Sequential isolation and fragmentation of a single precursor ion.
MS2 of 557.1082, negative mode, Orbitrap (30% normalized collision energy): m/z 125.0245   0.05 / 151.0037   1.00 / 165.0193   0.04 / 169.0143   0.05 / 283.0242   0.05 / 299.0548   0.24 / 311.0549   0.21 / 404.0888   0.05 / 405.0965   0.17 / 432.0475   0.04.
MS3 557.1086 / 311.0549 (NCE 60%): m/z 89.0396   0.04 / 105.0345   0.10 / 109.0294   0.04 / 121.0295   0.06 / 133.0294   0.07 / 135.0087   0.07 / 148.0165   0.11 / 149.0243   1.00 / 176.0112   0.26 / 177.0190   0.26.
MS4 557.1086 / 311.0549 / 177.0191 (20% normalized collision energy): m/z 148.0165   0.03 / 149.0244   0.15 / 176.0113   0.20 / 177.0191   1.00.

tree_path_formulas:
C30H21O11-, minus C13H10O5 gives C17H11O6-, minus C8H6O2 gives C9H5O4-
PRECURSOR_TYPE: [M-H]-. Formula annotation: C30H22O11. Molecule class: Phenylpropanoids and polyketides > 2-arylbenzofuran flavonoids. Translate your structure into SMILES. O=C1c2c(O)cc(O)cc2OC12c1c(cc(O)c3c1OC(c1ccc(O)cc1)C(O)C3)OC2(O)c1ccc(O)cc1.
